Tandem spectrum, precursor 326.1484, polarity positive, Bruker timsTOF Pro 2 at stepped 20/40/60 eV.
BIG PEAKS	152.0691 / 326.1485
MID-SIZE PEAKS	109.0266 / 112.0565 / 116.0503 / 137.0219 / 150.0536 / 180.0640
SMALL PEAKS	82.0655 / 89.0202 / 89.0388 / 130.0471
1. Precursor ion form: [M+H]+
2. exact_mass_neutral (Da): 325.1402
3. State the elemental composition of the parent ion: C16H19F3N3O+
4. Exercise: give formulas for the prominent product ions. 180.0640 C7H9F3NO+, 152.0691 C6H9F3N+, 150.0536 C6H7F3N+, 137.0219 C5H4F3O+, 109.0266 C4H4F3+
5. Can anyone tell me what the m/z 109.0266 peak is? C4H4F3+
6. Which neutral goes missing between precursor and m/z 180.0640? C9H10N2
7. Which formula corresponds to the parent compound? C16H18F3N3O
8. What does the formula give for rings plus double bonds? 8
9. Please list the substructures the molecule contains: amide, tertiary amine, nitrile, benzene ring, pyrrolidine, trifluoromethyl
10. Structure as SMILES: CN1CC(C(=O)N(C)Cc2cccc(C#N)c2)C(C(F)(F)F)C1
11. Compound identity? (3S,4S)-N-[(3-cyanophenyl)methyl]-N,1-dimethyl-4-(trifluoromethyl)pyrrolidine-3-carboxamide
